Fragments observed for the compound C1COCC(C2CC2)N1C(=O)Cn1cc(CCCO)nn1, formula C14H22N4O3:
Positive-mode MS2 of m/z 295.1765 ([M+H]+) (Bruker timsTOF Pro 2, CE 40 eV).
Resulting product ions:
| m/z | rel. int. | ion |
|---|---|---|
| 83.0498 | 100 | C5H7O+ |
| 112.0769 | 95 | C6H10NO+ |
| 94.0659 | 39 | C6H8N+ |
| 85.0525 | 27 |  |
| 140.1082 | 25 | C8H14NO+ |
| 98.0607 | 21 | C5H8NO+ |
| 82.0657 | 20 | C5H8N+ |
| 84.0452 | 17 | C4H6NO+ |
| 72.0451 | 14 | C3H6NO+ |
| 126.0922 | 13 | C7H12NO+ |
| 86.0607 | 11 | C4H8NO+ |
| 140.0717 | 10 | C7H10NO2+ |
| 79.0543 | 10 | C6H7+ |
| 96.0822 | 10 | C6H10N+ |
| 84.0815 | 9 | C5H10N+ |
| 80.0500 | 8 | C5H6N+ |
Collision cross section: 173.8
